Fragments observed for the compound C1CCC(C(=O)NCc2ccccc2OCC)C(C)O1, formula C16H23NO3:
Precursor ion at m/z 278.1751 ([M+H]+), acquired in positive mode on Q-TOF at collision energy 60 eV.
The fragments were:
Abundant, >30%: 91.055. Less abundant, 5-30%: 77.039	79.055	107.050	115.055. Low abundance, <5%: 105.071	107.086	135.081.
CCS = 164.1
